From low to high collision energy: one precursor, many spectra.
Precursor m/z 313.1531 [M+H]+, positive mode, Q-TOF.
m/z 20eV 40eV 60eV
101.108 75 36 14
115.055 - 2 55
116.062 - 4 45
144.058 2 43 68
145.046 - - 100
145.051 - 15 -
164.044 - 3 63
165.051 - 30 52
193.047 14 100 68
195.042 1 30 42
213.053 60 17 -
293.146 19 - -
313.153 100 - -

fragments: 293.146 C16H19F2N2O+, 213.053 C11H8F3O+, 195.042 C11H6F3+, 193.047 C11H7F2O+, 165.051 C10H7F2+, 164.044 C10H6F2+, 144.058 C10H8O+, 116.062 C9H8+
formula: C16H19F3N2O
smiles: CC1CNCCN1C(=O)C1CC1c1ccccc1C(F)(F)F
name: 2-methyl-1-{2-[2-(trifluoromethyl)phenyl]cyclopropanecarbonyl}piperazine
